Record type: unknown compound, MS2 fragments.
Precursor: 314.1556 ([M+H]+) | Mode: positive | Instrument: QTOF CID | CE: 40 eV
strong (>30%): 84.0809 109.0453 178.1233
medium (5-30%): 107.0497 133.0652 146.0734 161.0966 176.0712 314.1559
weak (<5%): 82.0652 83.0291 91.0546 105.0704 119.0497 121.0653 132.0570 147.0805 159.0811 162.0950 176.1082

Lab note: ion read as [M+H]+, so M = 314.1556 - 1.0073 = 313.1483 Da.
Accurate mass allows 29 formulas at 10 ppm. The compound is C19H20FNO2 (+1.6 ppm, 10 rings plus double bonds).
Subformula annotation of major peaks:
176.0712 C10H10NO2+, loss of C9H11F
161.0966 C11H13O+, loss of C8H8FNO
133.0652 C9H9O+, loss of C10H12FNO
119.0497 C8H7O+, loss of C11H14FNO
109.0453 C7H6F+, loss of C12H15NO2; fluorobenzyl
107.0497 C7H7O+, loss of C12H14FNO
84.0809 C5H10N+, loss of C14H11FO2; tetrahydropyridinium (piperidine type)
Explained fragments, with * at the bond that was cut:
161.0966 *CCC(CC*)c1ccc(O)cc1
109.0453 *Cc1cccc(F)c1
107.0497 *C(*)c1ccc(O)cc1
84.0809 *C1CCN(*)CC1
Answer: C19H20FNO2, O=C(Cc1cccc(F)c1)N1CCC(c2ccc(O)cc2)CC1
